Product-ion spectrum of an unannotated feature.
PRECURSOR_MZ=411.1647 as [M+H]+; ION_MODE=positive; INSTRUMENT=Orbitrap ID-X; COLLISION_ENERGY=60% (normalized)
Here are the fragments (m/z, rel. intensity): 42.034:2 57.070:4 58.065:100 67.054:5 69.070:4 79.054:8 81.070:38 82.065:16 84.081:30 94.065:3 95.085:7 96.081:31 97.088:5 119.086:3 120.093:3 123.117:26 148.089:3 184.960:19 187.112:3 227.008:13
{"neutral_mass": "410.1569", "precursor_ion": "C20H32BrN2O2+", "fragments": "96.081 C6H10N+, 81.070 C6H9+, 58.065 C3H8N+", "diagnostic_ions": "84.081 = tetrahydropyridinium (piperidine type)", "formula": "C20H31BrN2O2", "rdbe": "6", "groups": "amide, secondary amine, benzene ring, piperidine, aryl bromide", "smiles": "CC(C)c1ccc(OCC(=O)NC2CC(C)(C)NC(C)(C)C2)c(Br)c1"}
